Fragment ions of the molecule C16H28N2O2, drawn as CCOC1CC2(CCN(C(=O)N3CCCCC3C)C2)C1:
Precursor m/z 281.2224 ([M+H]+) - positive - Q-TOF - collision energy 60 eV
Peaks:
**major, > 30 %** 77.039 [C6H5+], 91.055 [C7H7+]
**moderate, 5–30 %** 79.055 [C6H7+], 81.070 [C6H9+], 93.070 [C7H9+], 98.097 [C6H12N+]
**minor, ≤ 5 %** 65.039 [C5H5+], 107.050 [C7H7O+]
